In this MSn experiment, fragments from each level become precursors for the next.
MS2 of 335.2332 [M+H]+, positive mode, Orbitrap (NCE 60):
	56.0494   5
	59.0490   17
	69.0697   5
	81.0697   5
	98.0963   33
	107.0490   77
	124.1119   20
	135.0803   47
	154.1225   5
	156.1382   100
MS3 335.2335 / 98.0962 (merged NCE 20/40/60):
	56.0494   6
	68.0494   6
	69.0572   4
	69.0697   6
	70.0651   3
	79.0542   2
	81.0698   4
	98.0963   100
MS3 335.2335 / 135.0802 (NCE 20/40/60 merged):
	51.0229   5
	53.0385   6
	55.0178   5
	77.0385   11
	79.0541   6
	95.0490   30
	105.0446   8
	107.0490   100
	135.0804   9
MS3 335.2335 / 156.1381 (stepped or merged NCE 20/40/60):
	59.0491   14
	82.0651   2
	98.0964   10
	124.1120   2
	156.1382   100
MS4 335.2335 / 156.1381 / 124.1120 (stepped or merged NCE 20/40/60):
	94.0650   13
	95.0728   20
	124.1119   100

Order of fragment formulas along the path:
C19H31N2O3+, minus C13H19NO3 gives C6H12N+
C19H31N2O3+, minus C10H20N2O2 gives C9H11O+
C19H31N2O3+, minus C10H13NO2 gives C9H18NO+, minus CH4O gives C8H14N+
Question: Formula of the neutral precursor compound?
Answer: C19H30N2O3
Question: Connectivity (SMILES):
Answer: COCCN1CCC(CNC(=O)Cc2ccc(OCC)cc2)CC1
